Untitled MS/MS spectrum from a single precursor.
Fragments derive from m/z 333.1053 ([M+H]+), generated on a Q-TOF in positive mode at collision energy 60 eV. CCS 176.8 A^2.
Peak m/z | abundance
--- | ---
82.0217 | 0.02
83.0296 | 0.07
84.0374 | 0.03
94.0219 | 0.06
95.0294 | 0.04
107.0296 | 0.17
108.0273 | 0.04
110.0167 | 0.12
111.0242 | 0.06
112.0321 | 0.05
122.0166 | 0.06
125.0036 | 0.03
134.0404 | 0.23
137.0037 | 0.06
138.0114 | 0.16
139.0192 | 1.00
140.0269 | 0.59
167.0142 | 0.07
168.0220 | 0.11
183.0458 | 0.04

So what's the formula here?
C17H14F2N2O3
Can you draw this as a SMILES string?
COc1ccc(F)c(C(=O)NCc2cc(C#N)ccc2F)c1OC
Title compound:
N-[(5-cyano-2-fluorophenyl)methyl]-6-fluoro-2,3-dimethoxybenzamide
